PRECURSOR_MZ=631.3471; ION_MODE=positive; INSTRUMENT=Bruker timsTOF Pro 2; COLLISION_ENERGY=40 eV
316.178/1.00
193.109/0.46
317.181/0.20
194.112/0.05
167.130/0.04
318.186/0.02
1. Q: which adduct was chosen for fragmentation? [2M+H]+
2. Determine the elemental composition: C16H21N5O2
3. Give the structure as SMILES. Cn1cnnc1C1CCN(C(=O)NCc2cccc(O)c2)CC1
4. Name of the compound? N-[(3-hydroxyphenyl)methyl]-4-(4-methyl-4H-1,2,4-triazol-3-yl)piperidine-1-carboxamide
